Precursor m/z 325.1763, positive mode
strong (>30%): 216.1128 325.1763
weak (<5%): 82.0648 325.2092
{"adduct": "[M+H]+", "formula": "C17H20N6O", "fragments": "216.1128 C12H14N3O+", "groups": "tertiary amine, benzene ring, piperazine", "smiles": "c1ccc2oc(N3CCN(Cc4nnc5n4CCC5)CC3)nc2c1", "instrument": "Orbitrap ID-X", "collision_energy": "NCE 20"}
